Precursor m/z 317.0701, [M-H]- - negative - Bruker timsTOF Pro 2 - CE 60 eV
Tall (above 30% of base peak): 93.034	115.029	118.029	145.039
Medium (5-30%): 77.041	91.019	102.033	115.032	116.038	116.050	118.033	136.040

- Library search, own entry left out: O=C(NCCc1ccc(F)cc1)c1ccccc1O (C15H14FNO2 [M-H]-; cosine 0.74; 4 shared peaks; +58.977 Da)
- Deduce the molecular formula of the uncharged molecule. C16H15ClN2O3
- Label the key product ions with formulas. 145.039 C8H5N2O-, 136.040 C7H6NO2-, 118.029 C7H4NO-, 116.050 C8H6N-, 102.033 C7H4N-, 93.034 C6H5O-, 91.019 C6H3O-, 77.041 C6H5-
- Deduced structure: C(NC(=O)COc1ccccc1C(N)=O)c1cccc(Cl)c1
- Name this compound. 2-({[(3-chlorophenyl)methyl]carbamoyl}methoxy)benzamide
